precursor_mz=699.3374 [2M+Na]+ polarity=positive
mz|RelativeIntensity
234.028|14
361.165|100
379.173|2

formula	C19H22N4O2
fragments	234.028 C11H5N3NaO2+
smiles	CCC1CCCN(C(=O)c2c[nH]n3c2nc(=O)c2ccccc23)CC1
instrument	Bruker timsTOF Pro 2
collision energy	40 eV
ccs	265.4
